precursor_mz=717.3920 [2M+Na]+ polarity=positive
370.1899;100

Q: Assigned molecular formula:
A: C19H26FN3O2
Q: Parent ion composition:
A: C38H52F2N6NaO4+
Q: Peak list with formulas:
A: 370.1899 C19H26FN3NaO2+
Q: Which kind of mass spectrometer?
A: Bruker timsTOF Pro 2
Q: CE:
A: 20 eV
Q: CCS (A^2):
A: 262.6
